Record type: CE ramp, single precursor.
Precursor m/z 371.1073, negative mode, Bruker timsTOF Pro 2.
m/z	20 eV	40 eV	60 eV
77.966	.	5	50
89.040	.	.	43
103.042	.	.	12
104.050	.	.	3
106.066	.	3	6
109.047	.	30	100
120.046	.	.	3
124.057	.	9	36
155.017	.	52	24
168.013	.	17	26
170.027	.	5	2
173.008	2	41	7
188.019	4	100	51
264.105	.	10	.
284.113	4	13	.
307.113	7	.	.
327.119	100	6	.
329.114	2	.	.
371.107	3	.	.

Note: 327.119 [C15H20FN2O3S-] is the top peak at low CE, replaced by 109.047 [C7H6F-] once the energy is high.
1. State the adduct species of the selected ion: [M-H]-
2. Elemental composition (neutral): C16H21FN2O5S
3. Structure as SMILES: Cc1cc(C(=O)O)c(F)c(S(=O)(=O)N2CCCC(CC(N)=O)CC2)c1
